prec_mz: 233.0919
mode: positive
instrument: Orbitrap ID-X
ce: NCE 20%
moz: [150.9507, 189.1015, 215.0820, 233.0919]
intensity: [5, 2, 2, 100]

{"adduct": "[M+H]+", "formula": "C12H12N2O3", "class": "Organic acids and derivatives / Carboxylic acids and derivatives", "smiles": "O=C(O)c1ccc2c(c1)NC(=O)C1CCCN21"}
